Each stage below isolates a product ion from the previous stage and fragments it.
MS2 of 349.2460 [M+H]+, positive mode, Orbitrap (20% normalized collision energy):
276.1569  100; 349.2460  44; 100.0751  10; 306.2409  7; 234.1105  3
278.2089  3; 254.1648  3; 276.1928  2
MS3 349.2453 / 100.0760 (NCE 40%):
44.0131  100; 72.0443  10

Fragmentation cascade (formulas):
C16H29N8O+, minus C11H19N7 gives C5H10NO+
formula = C16H28N8O
smiles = CCN(CC)C(=O)CN(C#N)c1nc(NC(C)C)nc(NC(C)C)n1
